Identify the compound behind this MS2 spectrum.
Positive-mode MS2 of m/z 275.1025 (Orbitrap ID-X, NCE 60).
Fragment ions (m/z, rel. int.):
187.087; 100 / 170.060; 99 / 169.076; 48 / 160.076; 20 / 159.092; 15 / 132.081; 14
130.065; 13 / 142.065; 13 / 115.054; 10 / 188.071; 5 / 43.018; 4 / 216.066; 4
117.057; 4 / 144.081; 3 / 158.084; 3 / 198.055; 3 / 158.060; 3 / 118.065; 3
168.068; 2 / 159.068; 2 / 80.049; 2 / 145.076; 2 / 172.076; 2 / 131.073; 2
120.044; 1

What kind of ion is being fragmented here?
[M+H]+
Q: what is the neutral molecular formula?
C14H14N2O4
Which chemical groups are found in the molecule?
carboxylic acid; amide
Deduced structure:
CC(=O)NC(Cc1c[nH]c2ccccc(=O)c12)C(=O)O
